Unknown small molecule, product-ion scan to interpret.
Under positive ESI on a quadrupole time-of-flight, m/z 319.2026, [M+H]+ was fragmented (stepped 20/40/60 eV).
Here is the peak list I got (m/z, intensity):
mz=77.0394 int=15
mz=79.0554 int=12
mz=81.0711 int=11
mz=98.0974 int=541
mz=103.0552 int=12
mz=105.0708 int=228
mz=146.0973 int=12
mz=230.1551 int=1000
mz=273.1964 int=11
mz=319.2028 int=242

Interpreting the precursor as [M+H]+ gives M = 319.2026 - 1.0073, i.e. 318.1953 Da.
Of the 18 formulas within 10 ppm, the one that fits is C18H26N2O3 (+3.1 ppm, RDBE 7).
Consistent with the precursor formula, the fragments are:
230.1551 C15H20NO+, loss of C3H7NO2
105.0708 C8H9+, loss of C10H18N2O3
98.0974 C6H12N+, loss of C12H15NO3
It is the C18H26N2O3 compound drawn as Cc1ccc(CC(=O)N2CCCC(N(C)CC(=O)O)CC2)cc1.
